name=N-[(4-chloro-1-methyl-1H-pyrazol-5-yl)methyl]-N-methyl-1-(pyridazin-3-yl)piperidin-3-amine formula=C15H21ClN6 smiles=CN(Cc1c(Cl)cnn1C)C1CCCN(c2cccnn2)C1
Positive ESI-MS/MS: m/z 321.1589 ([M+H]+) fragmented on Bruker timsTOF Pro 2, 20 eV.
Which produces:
ProductMz;I
129.0217;17
162.1028;92
191.1297;5
293.1527;2
321.1594;100
